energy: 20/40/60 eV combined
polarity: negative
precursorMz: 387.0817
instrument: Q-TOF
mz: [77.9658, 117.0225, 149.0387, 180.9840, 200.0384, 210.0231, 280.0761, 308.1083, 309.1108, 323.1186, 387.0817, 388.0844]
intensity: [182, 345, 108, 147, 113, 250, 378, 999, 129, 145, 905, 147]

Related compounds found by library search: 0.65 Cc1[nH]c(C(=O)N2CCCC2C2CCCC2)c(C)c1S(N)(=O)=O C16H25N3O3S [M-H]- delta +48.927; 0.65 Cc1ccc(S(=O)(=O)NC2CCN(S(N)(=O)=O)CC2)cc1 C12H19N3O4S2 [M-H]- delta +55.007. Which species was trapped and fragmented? [M-H]-. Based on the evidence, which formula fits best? C14H20N4O5S2. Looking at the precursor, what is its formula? C14H19N4O5S2-. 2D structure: CCS(=O)(=O)c1ccc2oc(CN3CCN(S(N)(=O)=O)CC3)nc2c1.
